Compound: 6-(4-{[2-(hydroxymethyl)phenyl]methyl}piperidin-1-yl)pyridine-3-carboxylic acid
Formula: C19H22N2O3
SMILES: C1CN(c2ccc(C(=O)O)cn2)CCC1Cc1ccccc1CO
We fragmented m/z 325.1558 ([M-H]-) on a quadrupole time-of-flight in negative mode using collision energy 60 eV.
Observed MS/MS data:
big peaks (> 30 %) at m/z 93.046, 143.086.
mid-size peaks (5–30 %) at m/z 117.071, 128.062, 145.101.
small peaks (≤ 5 %) at m/z 91.030, 91.056, 141.069.
CCS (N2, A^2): 179.9
